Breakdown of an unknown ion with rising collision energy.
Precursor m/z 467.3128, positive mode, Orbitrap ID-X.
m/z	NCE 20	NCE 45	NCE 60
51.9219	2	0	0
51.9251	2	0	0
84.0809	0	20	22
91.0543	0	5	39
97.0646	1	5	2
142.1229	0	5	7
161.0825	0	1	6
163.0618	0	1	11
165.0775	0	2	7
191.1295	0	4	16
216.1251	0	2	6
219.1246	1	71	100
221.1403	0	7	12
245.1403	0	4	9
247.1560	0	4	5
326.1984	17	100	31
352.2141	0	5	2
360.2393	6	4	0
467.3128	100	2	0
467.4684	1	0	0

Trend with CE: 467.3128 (C26H39N6O2+) dominant early, 219.1246 (C11H15N4O+) dominant late.
ADDUCT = [M+H]+
FRAGMENTS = 326.1984 C18H24N5O+; 221.1403 C11H17N4O+; 219.1246 C11H15N4O+; 191.1295 C10H15N4+; 91.0543 C7H7+; 84.0809 C5H10N+
FORMULA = C26H38N6O2
SMILES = CC(C)CNc1nc(N2CCN(CC3CCCOC3)CC2)ncc1C(=O)NCc1ccccc1
